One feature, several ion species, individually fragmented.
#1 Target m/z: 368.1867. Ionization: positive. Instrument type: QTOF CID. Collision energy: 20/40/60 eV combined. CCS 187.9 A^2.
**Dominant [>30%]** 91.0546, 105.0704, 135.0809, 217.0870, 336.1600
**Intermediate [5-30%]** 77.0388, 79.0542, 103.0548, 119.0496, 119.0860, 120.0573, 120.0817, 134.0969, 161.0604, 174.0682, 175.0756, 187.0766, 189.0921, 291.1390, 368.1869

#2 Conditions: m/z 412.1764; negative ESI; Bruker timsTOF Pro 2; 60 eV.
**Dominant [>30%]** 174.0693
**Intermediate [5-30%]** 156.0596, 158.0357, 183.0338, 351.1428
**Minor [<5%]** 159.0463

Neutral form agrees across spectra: 367.1794 from 368.1867 as [M+H]+; 367.1782 from 412.1764 as [M+HCOO]-.
Q: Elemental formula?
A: C22H25NO4
Q: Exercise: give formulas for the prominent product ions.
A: from the [M+H]+ precursor, 336.1600 C21H22NO3+; 217.0870 C13H13O3+; 135.0809 C9H11O+; 105.0704 C8H9+; 91.0546 C7H7+
Q: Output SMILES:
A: COCc1ccc(CNC(=O)C2CC23CCOc2ccc(OC)cc23)cc1
